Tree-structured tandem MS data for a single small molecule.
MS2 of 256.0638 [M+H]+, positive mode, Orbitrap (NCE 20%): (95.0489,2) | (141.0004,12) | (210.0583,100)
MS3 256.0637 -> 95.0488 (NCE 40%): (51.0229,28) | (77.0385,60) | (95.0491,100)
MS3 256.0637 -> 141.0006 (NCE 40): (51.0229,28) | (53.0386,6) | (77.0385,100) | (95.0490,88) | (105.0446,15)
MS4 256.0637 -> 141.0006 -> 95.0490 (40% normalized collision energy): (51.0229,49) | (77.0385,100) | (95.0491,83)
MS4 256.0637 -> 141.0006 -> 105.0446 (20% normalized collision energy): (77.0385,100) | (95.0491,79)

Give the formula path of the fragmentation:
C11H14NO4S+ -(C5H9NO2)-> C6H5O2S+
FORMULA	C11H13NO4S
CLASS	Organic acids and derivatives / Carboxylic acids and derivatives
NAME	(2R)-1-(benzenesulfonyl)pyrrolidine-2-carboxylic acid
SMILES	O=C(O)C1CCCN1S(=O)(=O)c1ccccc1
